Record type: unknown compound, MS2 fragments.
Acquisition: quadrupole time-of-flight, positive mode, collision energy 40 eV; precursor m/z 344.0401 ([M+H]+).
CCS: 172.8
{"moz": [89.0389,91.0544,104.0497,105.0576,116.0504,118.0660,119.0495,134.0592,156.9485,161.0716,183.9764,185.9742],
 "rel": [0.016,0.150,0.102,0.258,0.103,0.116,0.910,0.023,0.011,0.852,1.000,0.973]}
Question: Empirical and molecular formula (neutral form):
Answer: C16H14BrN3O
Question: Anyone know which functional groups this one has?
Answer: aniline nitrogen; benzene ring; aryl bromide
Question: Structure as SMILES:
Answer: Cc1ccccc1-c1nnc(CNc2ccc(Br)cc2)o1
